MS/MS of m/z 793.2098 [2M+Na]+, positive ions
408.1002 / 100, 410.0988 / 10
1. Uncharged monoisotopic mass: 385.1096
2. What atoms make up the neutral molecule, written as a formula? C19H19N3O4S
3. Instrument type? Bruker timsTOF Pro 2
4. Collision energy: 20 eV
5. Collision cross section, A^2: 268.0
